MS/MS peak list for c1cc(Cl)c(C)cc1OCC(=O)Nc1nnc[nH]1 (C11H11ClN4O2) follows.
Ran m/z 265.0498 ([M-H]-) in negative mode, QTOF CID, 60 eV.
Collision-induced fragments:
data <- data.frame(productMz = c(83.0362, 93.0208, 95.0357, 105.0359, 109.0156, 123.0296, 129.0458, 141.0108, 165.0220),
  i = c(11, 20, 4, 7, 63, 13, 7, 100, 46),
  assignment = c("C2H3N4-", "C3HN4-", "C3H3N4-", "C7H5O-", "C3HN4O-", "C4H3N4O-", NA, "C7H6ClO-", NA))
